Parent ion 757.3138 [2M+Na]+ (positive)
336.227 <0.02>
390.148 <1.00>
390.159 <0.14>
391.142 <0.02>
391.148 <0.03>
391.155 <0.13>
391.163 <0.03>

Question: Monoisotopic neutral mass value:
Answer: 367.1620
Question: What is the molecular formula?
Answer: C17H20F3N5O
Question: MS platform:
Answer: Bruker timsTOF Pro 2
Question: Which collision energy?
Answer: 40 eV
Question: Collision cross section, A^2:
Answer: 242.2
